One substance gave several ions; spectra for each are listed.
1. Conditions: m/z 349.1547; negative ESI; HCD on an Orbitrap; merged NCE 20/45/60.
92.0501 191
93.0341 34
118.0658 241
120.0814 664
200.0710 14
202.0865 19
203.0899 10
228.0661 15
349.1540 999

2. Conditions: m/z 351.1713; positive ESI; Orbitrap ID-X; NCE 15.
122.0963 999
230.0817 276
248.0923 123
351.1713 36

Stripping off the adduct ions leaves 350.1620 from 349.1547 as [M-H]-, 350.1640 from 351.1713 as [M+H]+.
Q: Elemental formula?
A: C21H22N2O3
Q: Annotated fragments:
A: from the [M-H]- precursor, 120.0814 C8H10N-, 118.0658 C8H8N-, 92.0501 C6H6N-
Q: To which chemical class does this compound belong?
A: Anilides
Q: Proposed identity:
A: Paquinimod
Q: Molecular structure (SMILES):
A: CCc1cccc2c1c(O)c(C(=O)N(CC)c1ccccc1)c(=O)n2C
